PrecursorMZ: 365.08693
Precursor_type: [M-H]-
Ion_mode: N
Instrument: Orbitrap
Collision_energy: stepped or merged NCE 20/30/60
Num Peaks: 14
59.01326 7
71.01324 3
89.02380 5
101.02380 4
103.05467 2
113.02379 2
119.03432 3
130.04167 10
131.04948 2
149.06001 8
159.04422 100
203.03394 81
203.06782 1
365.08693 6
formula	C17H18O9
smiles	O=C(O)C=Cc1cc2ccoc2cc1OC1OC(CO)C(O)C(O)C1O
name	Psoralenoside
reported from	Cullen corylifolium, Cullen plicatum
